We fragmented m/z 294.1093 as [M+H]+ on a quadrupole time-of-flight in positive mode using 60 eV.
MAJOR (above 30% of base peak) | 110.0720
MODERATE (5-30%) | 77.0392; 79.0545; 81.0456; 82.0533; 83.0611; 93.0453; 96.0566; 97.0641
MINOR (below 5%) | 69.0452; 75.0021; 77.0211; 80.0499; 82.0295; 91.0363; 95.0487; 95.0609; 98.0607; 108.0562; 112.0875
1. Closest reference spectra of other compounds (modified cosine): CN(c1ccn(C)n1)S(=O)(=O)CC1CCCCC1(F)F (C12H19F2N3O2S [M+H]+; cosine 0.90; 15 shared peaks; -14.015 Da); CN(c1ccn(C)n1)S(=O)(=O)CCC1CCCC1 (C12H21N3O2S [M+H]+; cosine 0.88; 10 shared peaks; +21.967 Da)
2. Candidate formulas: C14H19N3S2 (-0.1 ppm), C8H18F3N3O3S (-0.3 ppm), C11H20NO6P (-2.7 ppm), C11H17F2N3O2S (+3.6 ppm), C13H15F4NO2 (-6.4 ppm); 33 CHNOPSFCl formulas within 10 ppm
3. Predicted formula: C11H17F2N3O2S
4. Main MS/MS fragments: 93.0453 C5H5N2+; 83.0611 C4H7N2+; 82.0533 C4H6N2+; 79.0545 C6H7+; 77.0211 C3H3F2+
5. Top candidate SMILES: CN(c1ccn(C)n1)S(=O)(=O)CC1C(C)(C)C1(F)F
6. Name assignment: 1-(2,2-difluoro-3,3-dimethylcyclopropyl)-N-methyl-N-(1-methyl-1H-pyrazol-3-yl)methanesulfonamide
